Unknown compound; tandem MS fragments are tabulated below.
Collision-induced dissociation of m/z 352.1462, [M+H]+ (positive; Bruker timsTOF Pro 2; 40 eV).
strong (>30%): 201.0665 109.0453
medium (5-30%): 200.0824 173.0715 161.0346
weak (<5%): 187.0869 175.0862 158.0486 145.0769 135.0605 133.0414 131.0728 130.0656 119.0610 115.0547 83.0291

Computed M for [M+H]+: 352.1462 - 1.0073 = 351.1389
formula_candidates=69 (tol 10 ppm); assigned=C20H18FN3O2; error=+1.8 ppm; rdbe=13
MS2 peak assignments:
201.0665 C11H9N2O2+, loss of C9H10FN
200.0824 C11H10N3O+, loss of C9H9FO
161.0346 C8H5N2O2+, loss of C12H14FN
135.0605 C9H8F+, loss of C11H11N3O2
109.0453 C7H6F+, loss of C13H13N3O2; fluorobenzyl
With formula C20H18FN3O2, the structure that explains the spectrum is O=C(c1ccc2c(c1)[nH]c(=O)n2C1CC1)N1CC(c2ccc(F)cc2)C1.
